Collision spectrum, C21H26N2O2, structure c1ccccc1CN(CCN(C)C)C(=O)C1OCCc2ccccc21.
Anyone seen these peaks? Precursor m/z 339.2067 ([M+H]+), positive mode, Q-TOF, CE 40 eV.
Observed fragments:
| m/z | rel. int. | ion |
|---|---|---|
| 91.0549 | 21 | C7H7+ |
| 105.0708 | 7 | C8H9+ |
| 115.0552 | 2 | C9H7+ |
| 133.0658 | 100 | C9H9O+ |
| 223.1131 | 5 |  |
| 294.1492 | 5 | C19H20NO2+ |
